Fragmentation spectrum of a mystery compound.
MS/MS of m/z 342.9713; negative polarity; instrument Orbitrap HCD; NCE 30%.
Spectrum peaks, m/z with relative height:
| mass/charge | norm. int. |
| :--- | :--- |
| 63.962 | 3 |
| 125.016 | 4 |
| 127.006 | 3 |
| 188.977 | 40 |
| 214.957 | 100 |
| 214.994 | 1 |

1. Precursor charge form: [M-H]-
2. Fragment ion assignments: 214.957 C8H4ClO3S-
3. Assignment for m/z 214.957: C8H4ClO3S-
4. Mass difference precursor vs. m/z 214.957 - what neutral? C5H5ClN2
5. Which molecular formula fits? C13H10Cl2N2O3S
6. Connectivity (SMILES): c1cc(Cl)ccc1S(=O)(=O)CC(=O)Nc1ccc(Cl)cn1
